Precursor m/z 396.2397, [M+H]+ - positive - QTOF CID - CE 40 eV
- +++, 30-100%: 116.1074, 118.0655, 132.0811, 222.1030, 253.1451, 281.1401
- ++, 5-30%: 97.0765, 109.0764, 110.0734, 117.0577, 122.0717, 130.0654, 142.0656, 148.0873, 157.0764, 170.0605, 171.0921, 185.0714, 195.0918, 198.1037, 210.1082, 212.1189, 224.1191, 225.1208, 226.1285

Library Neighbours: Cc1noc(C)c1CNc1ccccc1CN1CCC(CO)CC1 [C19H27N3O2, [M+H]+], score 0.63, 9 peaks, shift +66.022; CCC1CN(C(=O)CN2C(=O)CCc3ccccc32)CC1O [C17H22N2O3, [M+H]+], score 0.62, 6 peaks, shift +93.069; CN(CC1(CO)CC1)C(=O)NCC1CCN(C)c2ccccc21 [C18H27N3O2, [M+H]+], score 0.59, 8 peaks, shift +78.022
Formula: C22H29N5O2
Precursor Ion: C22H30N5O2+
Rdbe: 11
Groups: alcohol; tertiary amine; aniline nitrogen; benzene ring; piperidine; pyrazole
Smiles: Cc1c(-c2cc(CNc3ccccc3CN3CCC(CO)CC3)on2)cnn1C
